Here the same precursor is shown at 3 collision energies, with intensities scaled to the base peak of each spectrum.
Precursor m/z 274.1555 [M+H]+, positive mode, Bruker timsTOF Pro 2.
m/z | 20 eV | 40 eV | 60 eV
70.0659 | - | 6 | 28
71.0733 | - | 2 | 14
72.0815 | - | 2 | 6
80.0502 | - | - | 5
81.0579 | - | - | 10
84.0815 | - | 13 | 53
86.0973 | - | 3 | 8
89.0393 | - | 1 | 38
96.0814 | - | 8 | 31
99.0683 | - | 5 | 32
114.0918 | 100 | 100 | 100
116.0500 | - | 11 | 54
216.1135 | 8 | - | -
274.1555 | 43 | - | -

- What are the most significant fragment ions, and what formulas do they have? 116.0500 C8H6N+; 114.0918 C6H12NO+; 99.0683 C5H9NO+; 96.0814 C6H10N+; 89.0393 C7H5+; 84.0815 C5H10N+; 71.0733 C4H9N+; 70.0659 C4H8N+
- Formula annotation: C15H19N3O2
- Proposed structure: CC1CN(CC(=O)NCc2cccc(C#N)c2)CCO1
- Record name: N-[(3-cyanophenyl)methyl]-2-(2-methylmorpholin-4-yl)acetamide
